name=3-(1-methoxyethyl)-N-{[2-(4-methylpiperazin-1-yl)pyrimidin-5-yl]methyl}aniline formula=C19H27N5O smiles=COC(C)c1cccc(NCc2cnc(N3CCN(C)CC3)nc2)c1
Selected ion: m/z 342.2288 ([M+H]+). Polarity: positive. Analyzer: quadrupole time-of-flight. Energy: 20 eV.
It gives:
191.1294 9 C10H15N4+
253.1450 16 C15H17N4+
285.1716 4 C16H21N4O+
310.2032 100 C18H24N5+
342.2291 9 C19H28N5O+
